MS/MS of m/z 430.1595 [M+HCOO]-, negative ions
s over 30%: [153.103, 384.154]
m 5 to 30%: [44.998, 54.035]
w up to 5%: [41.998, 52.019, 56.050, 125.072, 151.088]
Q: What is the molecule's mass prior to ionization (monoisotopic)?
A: 385.1613
Q: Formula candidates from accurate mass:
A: C18H22F3N3O3 (-0.1 ppm), C21H24FN3OS (-2.9 ppm), C18H25ClF5N (+4.5 ppm); 46 CHNOPSFCl formulas within 5 ppm
Q: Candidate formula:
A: C18H22F3N3O3
Q: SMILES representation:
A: O=C(NC1CC1)C1CCCN1C(=O)NCCc1ccc(OC(F)(F)F)cc1
Q: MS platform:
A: Orbitrap ID-X, MSn scans merged into one pseudo-MS2
Q: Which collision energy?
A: NCE 15/20/40/60 merged
